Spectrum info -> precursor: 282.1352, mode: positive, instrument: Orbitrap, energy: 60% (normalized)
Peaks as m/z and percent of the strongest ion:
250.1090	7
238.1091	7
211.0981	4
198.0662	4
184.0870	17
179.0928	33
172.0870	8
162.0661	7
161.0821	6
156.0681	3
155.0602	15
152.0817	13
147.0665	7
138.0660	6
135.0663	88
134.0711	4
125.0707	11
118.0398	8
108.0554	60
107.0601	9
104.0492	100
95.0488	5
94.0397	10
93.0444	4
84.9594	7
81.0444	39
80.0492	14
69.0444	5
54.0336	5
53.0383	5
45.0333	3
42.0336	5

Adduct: [M+H]+
Formula: C15H15N5O
Smiles: OCCn1cc(Nc2ccnc(-c3ccccc3)n2)cn1
